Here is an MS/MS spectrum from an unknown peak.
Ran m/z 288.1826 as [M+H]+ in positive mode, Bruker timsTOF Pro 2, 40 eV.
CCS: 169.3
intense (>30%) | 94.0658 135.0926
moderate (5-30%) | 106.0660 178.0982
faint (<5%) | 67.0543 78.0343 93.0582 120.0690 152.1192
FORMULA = C15H21N5O
SMILES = CN(C)c1cccc(CNC(=O)NCc2ccn(C)c2)n1
